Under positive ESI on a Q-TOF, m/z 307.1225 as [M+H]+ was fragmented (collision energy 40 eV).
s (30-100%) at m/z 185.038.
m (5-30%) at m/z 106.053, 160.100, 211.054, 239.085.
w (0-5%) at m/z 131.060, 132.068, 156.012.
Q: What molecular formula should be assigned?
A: C14H18N4O2S
Q: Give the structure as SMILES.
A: CS(=O)(=O)c1ccc(N2CCC(n3ccnc3)CC2)nc1
